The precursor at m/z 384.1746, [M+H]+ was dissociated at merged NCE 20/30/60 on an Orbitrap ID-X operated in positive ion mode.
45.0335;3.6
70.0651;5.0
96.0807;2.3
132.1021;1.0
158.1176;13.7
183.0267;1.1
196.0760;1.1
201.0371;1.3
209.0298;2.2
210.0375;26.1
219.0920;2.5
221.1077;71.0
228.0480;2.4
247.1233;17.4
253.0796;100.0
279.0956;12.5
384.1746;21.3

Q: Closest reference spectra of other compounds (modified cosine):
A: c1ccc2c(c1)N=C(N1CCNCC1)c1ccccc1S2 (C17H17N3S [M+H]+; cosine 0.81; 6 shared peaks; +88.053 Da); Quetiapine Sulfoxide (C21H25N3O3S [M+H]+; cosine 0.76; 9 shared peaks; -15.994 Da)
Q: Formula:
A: C21H25N3O2S
Q: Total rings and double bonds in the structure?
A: 11
Q: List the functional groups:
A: alcohol, tertiary amine, benzene ring, piperazine
Q: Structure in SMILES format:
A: OCCOCCN1CCN(C2=Nc3ccccc3Sc3ccccc32)CC1
Q: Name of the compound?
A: quetiapine
